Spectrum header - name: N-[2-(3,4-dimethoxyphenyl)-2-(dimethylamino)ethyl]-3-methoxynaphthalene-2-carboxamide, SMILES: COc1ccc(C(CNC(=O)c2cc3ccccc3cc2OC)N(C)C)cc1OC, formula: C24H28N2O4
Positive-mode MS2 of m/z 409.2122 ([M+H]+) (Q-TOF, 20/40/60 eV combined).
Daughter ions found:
mass_to_charge <- c(127.055, 129.070, 142.042, 170.037, 185.060, 364.155)
h <- c(199, 49, 51, 65, 999, 308)
CCS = 207.3
